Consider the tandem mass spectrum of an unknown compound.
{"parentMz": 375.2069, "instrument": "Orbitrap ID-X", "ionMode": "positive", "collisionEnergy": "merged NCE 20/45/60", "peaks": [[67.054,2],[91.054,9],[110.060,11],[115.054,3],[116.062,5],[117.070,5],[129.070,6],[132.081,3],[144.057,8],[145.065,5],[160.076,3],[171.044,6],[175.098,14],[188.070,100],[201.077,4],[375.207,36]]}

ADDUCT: [M+H]+
NEUTRAL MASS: 374.1994
PRECURSOR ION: C24H27N2O2+
FRAGMENTS: 188.070 C11H10NO2+; 171.044 C11H7O2+; 145.065 C10H9O+; 144.057 C10H8O+; 129.070 C10H9+; 116.062 C9H8+; 110.060 C6H8NO+; 91.054 C7H7+
DIAGNOSTIC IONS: 91.054 = benzyl/tropylium
FORMULA: C24H26N2O2
RDBE: 13
GROUPS: amide, lactam, benzene ring, pyrrolidine
SMILES: C1CC(=O)Nc2ccc(C(=O)N3CC(c4ccccc4)C4CCCC43)cc2C1
